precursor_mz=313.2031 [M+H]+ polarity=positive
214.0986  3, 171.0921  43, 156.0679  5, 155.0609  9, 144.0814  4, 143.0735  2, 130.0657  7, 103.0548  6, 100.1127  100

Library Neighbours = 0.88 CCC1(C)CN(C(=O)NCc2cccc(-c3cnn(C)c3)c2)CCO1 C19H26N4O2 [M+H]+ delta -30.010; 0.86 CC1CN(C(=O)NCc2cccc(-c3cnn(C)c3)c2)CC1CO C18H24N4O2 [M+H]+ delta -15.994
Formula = C18H24N4O
Fragments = 171.0921 C11H11N2+, 155.0609 C10H7N2+, 100.1127 C6H14N+
Groups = urea; benzene ring; pyrazole
Smiles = CCCN(C(=O)NCc1cccc(-c2cnn(C)c2)c1)C1CC1
Name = 3-cyclopropyl-1-{[3-(1-methyl-1H-pyrazol-4-yl)phenyl]methyl}-3-propylurea
Instrument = Bruker timsTOF Pro 2
Collision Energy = 40 eV
Ccs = 182.6
